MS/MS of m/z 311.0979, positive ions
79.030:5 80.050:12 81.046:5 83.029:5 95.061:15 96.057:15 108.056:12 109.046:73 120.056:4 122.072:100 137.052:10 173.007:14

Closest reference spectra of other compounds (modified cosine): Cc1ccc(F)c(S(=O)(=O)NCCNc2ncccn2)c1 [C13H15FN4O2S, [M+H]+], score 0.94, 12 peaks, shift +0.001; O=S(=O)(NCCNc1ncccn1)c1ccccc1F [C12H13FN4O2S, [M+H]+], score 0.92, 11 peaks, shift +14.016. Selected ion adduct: [M+H]+. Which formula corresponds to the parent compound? C13H15FN4O2S. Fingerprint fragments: 109.046 = fluorobenzyl. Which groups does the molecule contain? sulfonamide, benzene ring, pyrimidine, aryl fluoride. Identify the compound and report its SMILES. Cc1cc(S(=O)(=O)NCCNc2ncccn2)ccc1F. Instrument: Bruker timsTOF Pro 2. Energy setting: 40 eV. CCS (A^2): 166.7.
